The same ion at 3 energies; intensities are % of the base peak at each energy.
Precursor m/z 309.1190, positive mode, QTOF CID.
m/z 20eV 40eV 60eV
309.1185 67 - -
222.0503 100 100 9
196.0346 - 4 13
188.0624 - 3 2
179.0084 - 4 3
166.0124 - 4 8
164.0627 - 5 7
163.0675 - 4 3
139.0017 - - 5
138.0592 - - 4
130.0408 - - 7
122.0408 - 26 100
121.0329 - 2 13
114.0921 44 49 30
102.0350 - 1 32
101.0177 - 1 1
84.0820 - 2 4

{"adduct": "[M+H]+", "formula": "C14H17FN4OS", "smiles": "Fc1ccccc1-c1nnc(SCCN2CCOCC2)[nH]1"}
